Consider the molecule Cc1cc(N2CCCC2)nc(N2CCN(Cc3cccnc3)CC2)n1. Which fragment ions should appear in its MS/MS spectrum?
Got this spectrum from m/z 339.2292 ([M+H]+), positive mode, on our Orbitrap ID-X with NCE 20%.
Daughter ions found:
202.1595 = 0.03; 205.1447 = 0.10 = C11H17N4+; 260.1892 = 0.04; 339.2293 = 1.00 = C19H27N6+
